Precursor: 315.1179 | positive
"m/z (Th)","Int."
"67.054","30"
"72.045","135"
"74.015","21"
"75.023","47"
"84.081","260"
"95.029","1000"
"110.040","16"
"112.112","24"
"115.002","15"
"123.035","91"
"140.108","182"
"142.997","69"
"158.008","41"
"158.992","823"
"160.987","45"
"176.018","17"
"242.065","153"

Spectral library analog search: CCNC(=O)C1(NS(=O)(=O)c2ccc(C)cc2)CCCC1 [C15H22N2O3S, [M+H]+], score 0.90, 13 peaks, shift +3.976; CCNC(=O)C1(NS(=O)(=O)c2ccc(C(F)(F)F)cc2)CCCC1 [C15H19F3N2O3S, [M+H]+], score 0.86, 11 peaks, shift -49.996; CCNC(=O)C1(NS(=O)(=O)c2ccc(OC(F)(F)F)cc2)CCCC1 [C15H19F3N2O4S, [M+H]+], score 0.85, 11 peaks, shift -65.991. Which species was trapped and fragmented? [M+H]+. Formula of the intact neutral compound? C14H19FN2O3S. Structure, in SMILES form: C1CCCC1(NS(=O)(=O)c1ccc(F)cc1)C(=O)NCC. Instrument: Bruker timsTOF Pro 2. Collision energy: 40 eV. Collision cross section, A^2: 167.1.
